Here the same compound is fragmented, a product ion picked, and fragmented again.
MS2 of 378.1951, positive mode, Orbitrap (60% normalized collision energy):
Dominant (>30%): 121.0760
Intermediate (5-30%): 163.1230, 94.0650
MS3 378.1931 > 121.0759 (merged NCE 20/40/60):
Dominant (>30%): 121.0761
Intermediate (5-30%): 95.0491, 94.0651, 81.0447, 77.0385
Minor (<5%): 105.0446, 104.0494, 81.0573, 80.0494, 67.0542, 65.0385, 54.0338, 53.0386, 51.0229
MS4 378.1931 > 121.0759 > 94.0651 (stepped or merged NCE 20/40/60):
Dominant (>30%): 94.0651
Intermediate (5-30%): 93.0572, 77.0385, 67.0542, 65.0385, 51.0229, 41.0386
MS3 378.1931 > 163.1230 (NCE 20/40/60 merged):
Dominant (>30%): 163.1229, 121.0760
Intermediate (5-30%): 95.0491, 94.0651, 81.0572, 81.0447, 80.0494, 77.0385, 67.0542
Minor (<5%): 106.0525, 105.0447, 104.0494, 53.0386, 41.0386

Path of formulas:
C18H28N5O2S+ -(C11H19N3O2S)-> C7H9N2+ -(CHN)-> C6H8N+
What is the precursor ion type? [M+NH4]+. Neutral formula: C18H24N4O2S. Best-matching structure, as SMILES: CC(C)(c1ccccc1)c1nnc(NC(=O)N2CCCC(CO)C2)s1.
